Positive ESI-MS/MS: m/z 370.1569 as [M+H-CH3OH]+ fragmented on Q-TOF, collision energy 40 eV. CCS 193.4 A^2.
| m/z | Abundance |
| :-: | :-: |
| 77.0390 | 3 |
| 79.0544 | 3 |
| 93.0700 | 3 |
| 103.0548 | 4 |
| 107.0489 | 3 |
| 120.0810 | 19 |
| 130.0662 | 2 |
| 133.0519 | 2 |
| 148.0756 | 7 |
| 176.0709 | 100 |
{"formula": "C21H24FN3O4", "diagnostic_ions": "77.0390 = phenyl", "smiles": "CCCc1c(C(=O)Nc2ccc(F)c(N3CCCC3=O)c2)[nH]c(C)c1C(=O)OC"}
